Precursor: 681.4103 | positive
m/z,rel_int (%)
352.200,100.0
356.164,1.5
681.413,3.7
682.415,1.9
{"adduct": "[2M+Na]+", "formula": "C19H27N3O2", "precursor_ion": "C38H54N6NaO4+", "instrument": "Bruker timsTOF Pro 2", "collision_energy": "20 eV", "ccs": "263.2"}
